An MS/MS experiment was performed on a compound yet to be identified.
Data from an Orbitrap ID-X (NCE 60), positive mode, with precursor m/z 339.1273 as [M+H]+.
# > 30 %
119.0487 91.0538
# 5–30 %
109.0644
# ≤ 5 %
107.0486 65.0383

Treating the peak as [M+H]+ leaves a neutral of 339.1273 - 1.0073 = 338.1200 Da.
Of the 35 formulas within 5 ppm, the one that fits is C18H18N4OS (-0.3 ppm, RDBE 12).
The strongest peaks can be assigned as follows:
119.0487 C8H7O+, loss of C10H12N4S
91.0538 C7H7+, loss of C11H12N4OS
Candidate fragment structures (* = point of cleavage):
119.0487 *C(=O)c1ccccc1C
91.0538 *c1ccccc1C
Note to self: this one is Cc1ccccc1C(=O)NNc1ncnc2sc3c(c12)CCCC3, C18H18N4OS.
